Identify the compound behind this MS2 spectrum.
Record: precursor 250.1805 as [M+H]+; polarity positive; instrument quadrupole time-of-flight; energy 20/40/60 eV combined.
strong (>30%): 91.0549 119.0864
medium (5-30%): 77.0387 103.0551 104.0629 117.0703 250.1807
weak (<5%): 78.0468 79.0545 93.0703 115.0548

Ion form [M+H]+; neutral M computed as 250.1805 - 1.0073 = 249.1732.
Neutral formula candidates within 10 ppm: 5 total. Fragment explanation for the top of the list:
C8H23N7S -1.4 ppm, 0%
C15H23NO2 +1.4 ppm, 98%
C10H24ClN5 +4.8 ppm, 0%
C8H20FN7O +7.6 ppm, 71%
The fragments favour C15H23NO2 (+1.4 ppm; RDBE 5).
Breaking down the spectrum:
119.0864 C9H11+, loss of C6H13NO2
117.0703 C9H9+, loss of C6H15NO2
104.0629 C8H8+, loss of C7H16NO2
103.0551 C8H7+, loss of C7H17NO2
91.0549 C7H7+, loss of C8H17NO2; benzyl/tropylium
Structure: CCc1ccc(CNCC2(O)CCOC2C)cc1 (C15H23NO2).
